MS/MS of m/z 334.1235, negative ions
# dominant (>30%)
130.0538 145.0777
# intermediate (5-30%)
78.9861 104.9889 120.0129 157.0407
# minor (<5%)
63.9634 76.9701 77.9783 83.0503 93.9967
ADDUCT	[M-H]-
FORMULA	C16H21N3O3S
FRAGMENTS	157.0407 C9H5N2O-; 145.0777 C9H9N2-; 130.0538 C8H6N2-; 120.0129 C3H6NO2S-; 78.9861 CH3O2S-
GROUPS	amide, sulfonamide, benzene ring, indole, piperidine
SMILES	O=S(C)(=O)N1CCCC(C(=O)Nc2ccc3ccn(C)c3c2)C1
INSTRUMENT	Bruker timsTOF Pro 2
COLLISION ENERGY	60 eV
CCS	181.2
